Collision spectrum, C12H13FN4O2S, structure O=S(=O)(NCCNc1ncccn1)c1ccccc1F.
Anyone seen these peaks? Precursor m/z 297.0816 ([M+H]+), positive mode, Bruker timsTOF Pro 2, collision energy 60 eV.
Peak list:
74.016 16
75.024 29
78.035 15
79.030 42
80.050 41
81.047 19
83.030 3
95.030 100
95.061 36
96.057 56
108.056 19
109.064 3
111.025 3
120.057 6
122.072 49
123.036 6
Collision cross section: 158.4
